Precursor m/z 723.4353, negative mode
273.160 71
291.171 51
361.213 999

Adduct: [2M-H]-
Formula: C20H30N2O4
Fragments: 361.213 C20H29N2O4-; 291.171 C16H23N2O3-; 273.160 C16H21N2O2-
Smiles: CC(C)Cc1cc(C(=O)N2CCCC2C2COCCC2(C)O)cc(O)n1
Instrument: Bruker timsTOF Pro 2
Collision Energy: stepped 20/40/60 eV
Ccs: 277.4
